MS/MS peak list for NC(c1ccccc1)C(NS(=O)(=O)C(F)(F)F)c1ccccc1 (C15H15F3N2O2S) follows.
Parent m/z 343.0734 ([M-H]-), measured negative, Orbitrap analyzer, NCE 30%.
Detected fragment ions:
strong (>30%): 132.9568 168.0115
medium (5-30%): 64.9697 [HO2S-] 237.0066
weak (<5%): 82.9603
